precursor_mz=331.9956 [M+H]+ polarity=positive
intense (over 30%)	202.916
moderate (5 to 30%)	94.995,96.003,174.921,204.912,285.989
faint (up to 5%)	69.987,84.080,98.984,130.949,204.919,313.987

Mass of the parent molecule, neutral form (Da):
330.9878
Deduce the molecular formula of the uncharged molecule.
C12H14BrNO3S
What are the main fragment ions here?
285.989 C11H13BrNOS+, 202.916 C6H4BrOS+, 174.921 C5H4BrS+, 96.003 C5H4S+, 94.995 C5H3S+
Which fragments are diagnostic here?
84.080 = tetrahydropyridinium (piperidine type)
In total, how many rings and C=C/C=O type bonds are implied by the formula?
6
Give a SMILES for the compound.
Cc1sc(C(=O)N2CCCCC2C(=O)O)cc1Br
Instrument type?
Bruker timsTOF Pro 2
CE:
stepped 20/40/60 eV
Collision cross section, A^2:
160.5
